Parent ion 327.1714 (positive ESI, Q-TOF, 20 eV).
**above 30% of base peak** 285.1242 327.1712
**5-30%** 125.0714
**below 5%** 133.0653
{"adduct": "[M+H]+", "neutral_losses": "C3H6 (propene) to 285.1242", "formula": "C19H22N2O3", "smiles": "CCCOc1cc(CNC(=O)C2COc3ccccc3C2)ccn1"}
